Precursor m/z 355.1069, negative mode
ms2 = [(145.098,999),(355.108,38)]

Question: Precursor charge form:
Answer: [M-H]-
Question: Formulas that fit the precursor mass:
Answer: C16H21ClN2O5 (+0.8 ppm), C11H21FN4O6S (-6.8 ppm), C17H24O4S2 (+7.2 ppm), C12H22ClF5N2S (+8.3 ppm); 98 CHNOPSFCl formulas within 10 ppm
Question: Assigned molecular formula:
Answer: C16H21ClN2O5
Question: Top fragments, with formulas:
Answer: 145.098 C6H13N2O2-
Question: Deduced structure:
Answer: CN(C)CCN(CC(=O)O)C(=O)Cc1cc(Cl)c2c(c1)OCCO2
Question: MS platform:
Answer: Bruker timsTOF Pro 2
Question: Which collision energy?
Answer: 20/40/60 eV combined
Question: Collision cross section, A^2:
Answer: 197.5
